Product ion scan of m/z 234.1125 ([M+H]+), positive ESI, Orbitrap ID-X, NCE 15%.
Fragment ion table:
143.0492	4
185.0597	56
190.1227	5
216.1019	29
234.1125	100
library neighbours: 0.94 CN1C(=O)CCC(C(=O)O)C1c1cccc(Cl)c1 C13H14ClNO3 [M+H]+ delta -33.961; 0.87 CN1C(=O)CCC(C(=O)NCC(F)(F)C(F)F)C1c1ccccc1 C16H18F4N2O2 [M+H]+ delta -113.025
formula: C13H15NO3
fragments: 216.1019 C13H14NO2+, 190.1227 C12H16NO+, 185.0597 C12H9O2+, 143.0492 C10H7O+
class: Organoheterocyclic compounds > Piperidines
smiles: CN1C(=O)CCC(C(=O)O)C1c1ccccc1
